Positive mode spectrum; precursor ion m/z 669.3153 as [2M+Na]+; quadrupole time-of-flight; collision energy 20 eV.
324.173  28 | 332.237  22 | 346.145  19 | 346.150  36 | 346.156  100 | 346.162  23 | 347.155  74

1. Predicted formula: C19H21N3O2
